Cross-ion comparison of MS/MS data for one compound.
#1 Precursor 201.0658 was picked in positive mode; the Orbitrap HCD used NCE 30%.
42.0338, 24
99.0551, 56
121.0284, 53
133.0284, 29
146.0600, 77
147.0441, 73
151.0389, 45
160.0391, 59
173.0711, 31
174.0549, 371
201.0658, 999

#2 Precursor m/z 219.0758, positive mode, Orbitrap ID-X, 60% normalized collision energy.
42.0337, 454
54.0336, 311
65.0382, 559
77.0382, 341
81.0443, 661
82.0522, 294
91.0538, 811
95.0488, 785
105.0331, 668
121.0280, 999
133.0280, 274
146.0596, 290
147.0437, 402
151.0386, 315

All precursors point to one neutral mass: 218.0691 from 201.0658 as [M+H-H2O]+; 218.0685 from 219.0758 as [M+H]+.
Which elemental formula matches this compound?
C11H10N2O3
Major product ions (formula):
from the [M+H]+ precursor, 121.0280 C7H5O2+, 105.0331 C7H5O+, 95.0488 C6H7O+, 81.0443 C4H5N2+, 65.0382 C5H5+
Annotation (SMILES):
Cn1cc(Oc2ccccc2C(=O)O)cn1
